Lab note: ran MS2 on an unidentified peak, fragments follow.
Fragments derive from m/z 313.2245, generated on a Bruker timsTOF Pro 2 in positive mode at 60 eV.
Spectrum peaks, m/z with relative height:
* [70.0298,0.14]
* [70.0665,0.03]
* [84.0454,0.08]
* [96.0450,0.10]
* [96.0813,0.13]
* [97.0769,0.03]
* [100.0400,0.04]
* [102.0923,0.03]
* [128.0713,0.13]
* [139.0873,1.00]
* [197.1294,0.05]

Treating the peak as [M+H]+ leaves a neutral of 313.2245 - 1.0073 = 312.2172 Da.
10 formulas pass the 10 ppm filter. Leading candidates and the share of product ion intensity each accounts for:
C12H29FN4O4 -0.2 ppm, 62%
C15H28N4O3 +3.5 ppm, 100%
C13H25FN8 -4.5 ppm, 16%
C20H28N2O -9.4 ppm, 88%
Assigning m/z 128.0713 as C6H10NO2+ works for C15H28N4O3; the same peak has no subformula in C20H28N2O.
Fragment-based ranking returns C15H28N4O3; error = +3.5 ppm, RDBE = 4.
Assign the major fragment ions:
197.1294 C10H17N2O2+, loss of C5H12N2O
139.0873 C7H11N2O+, loss of C8H18N2O2
128.0713 C6H10NO2+, loss of C9H19N3O
100.0400 C4H6NO2+, loss of C11H23N3O
97.0769 C5H9N2+, loss of C10H20N2O3
96.0813 C6H10N+, loss of C9H19N3O3
96.0450 C5H6NO+, loss of C10H23N3O2
84.0454 C4H6NO+, loss of C11H23N3O2
70.0298 C3H4NO+, loss of C12H25N3O2
Structural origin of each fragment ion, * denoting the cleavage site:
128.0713 *C(=O)N1CCCOCC1
97.0769 *NC1CCN(*)CC1
96.0813 *CN1CCC(*)CC1
84.0454 *CC(=O)N(C)C
These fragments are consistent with N-{1-[(dimethylcarbamoyl)methyl]piperidin-4-yl}-1,4-oxazepane-4-carboxamide, C15H28N4O3 (C1CN(CC(=O)N(C)C)CCC1NC(=O)N1CCCOCC1).
